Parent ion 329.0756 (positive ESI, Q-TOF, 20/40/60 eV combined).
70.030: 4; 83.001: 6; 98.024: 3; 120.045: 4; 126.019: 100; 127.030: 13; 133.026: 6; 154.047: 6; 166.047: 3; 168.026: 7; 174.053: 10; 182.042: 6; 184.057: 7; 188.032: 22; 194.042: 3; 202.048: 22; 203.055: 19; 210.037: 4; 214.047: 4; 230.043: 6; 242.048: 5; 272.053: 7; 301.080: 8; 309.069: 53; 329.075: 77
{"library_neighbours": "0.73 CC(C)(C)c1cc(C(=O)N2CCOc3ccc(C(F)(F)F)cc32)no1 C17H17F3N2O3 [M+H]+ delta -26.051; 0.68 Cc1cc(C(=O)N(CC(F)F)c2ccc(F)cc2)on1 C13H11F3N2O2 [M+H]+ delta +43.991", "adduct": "[M+H]+", "formula": "C14H11F3N2O4", "rdbe": "9", "groups": "amide; methoxy; benzene ring; trifluoromethyl", "smiles": "COc1cc(C(=O)N2CCOc3c2cccc3C(F)(F)F)on1"}
